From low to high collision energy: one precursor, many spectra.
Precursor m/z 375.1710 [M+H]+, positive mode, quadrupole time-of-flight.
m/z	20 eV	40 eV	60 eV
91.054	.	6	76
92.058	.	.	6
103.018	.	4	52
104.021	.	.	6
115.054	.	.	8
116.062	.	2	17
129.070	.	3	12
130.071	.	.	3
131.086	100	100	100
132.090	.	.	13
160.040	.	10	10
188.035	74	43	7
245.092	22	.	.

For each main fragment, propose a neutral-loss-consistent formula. 245.092 C13H13N2O3+, 188.035 C10H6NO3+, 160.040 C9H6NO2+, 131.086 C10H11+, 129.070 C10H9+, 116.062 C9H8+, 103.018 C7H3O+, 91.054 C7H7+
MolecularFormula: C23H22N2O3
Suggested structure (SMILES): c1c(C(=O)N(C2CC2)C2CCCc3ccccc32)ccc2c1C(=O)N(C)C2=O
